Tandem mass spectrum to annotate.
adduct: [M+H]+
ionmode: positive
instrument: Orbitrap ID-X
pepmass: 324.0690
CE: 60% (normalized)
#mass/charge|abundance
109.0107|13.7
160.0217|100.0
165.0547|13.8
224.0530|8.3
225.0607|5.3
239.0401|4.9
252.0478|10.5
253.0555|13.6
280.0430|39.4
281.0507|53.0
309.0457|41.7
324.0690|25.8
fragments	309.0457 C17H11NO3S+, 281.0507 C16H11NO2S+, 280.0430 C16H10NO2S+
formula	C18H13NO3S
rdbe	13
groups	phenol; benzene ring; thiazole
smiles	CCc1cc2c(=O)c(-c3nc4ccccc4s3)coc2cc1O
